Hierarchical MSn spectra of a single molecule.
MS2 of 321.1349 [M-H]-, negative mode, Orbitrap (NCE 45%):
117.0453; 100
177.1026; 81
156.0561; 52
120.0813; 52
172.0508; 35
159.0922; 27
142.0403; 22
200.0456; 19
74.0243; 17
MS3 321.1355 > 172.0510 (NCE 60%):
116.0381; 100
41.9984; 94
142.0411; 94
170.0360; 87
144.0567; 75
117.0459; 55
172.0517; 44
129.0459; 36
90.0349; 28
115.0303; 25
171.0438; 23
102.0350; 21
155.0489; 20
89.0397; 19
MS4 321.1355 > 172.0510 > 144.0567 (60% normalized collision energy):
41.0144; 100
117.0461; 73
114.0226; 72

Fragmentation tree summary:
C18H17N4O2- -(C9H11NO)-> C9H6N3O- -(CO)-> C8H6N3-
Q: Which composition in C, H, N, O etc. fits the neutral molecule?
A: C18H18N4O2
Q: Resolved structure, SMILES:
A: Cc1cccc(C)c1NC(=O)CNC(=O)c1ccc2[nH]ncc2c1
